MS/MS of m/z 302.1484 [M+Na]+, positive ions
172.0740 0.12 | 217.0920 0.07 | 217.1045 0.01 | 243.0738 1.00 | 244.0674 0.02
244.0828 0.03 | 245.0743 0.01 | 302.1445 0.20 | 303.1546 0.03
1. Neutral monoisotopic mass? 279.1583
2. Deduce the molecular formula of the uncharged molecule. C14H21N3O3
3. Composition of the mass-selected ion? C14H21N3NaO3+
4. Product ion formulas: 243.0738 C11H12N2NaO3+, 172.0740 C9H11NNaO+
5. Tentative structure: CCCNC(=O)NC(=O)CNc1ccccc1OCC
6. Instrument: Bruker timsTOF Pro 2
7. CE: 20 eV
8. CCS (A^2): 181.2
